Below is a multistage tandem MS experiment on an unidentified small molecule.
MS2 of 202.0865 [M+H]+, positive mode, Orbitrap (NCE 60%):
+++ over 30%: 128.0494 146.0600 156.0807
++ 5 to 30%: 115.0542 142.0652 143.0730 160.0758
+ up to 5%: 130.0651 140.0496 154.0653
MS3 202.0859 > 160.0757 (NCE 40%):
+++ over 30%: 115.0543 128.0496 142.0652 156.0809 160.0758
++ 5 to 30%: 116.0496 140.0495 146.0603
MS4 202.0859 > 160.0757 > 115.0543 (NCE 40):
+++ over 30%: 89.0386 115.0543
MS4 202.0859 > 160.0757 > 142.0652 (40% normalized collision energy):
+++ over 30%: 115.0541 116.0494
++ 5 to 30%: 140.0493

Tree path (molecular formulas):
C12H12NO2+ -(C2H2O)-> C10H10NO+ -(CH3NO)-> C9H7+
C12H12NO2+ -(C2H2O)-> C10H10NO+ -(H2O)-> C10H8N+
1. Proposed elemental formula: C12H11NO2
2. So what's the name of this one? 2-quinolinepropanoic acid
3. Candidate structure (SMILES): O=C(O)CCc1ccc2ccccc2n1
